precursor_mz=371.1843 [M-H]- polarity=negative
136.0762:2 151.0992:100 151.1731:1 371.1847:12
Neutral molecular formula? C18H24N6O3. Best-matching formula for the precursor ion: C18H23N6O3-. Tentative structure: COc1ccc(C2OCCC2NC(=O)Nc2cc(C)nnc2N(C)C)cn1. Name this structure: rac-1-[3-(dimethylamino)-6-methylpyridazin-4-yl]-3-[(2R,3S)-2-(6-methoxypyridin-3-yl)oxolan-3-yl]urea. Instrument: Bruker timsTOF Pro 2. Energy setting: 20 eV. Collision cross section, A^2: 197.2.
